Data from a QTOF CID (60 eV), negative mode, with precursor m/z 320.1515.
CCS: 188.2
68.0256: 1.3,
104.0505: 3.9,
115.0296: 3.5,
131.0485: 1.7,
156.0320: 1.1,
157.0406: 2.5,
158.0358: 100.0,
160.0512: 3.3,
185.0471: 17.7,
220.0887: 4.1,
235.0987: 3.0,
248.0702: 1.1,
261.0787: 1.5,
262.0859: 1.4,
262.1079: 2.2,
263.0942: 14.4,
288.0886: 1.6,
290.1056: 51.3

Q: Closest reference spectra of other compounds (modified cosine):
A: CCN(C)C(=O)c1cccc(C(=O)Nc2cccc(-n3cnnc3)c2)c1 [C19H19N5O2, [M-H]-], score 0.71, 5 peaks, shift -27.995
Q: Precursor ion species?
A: [M-H]-
Q: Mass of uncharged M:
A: 321.1590
Q: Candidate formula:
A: C18H19N5O
Q: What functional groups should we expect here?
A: amide; aniline nitrogen; benzene ring
Q: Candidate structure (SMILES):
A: CCN(C)c1ccc(C(=O)Nc2cccc(-n3cnnc3)c2)cc1
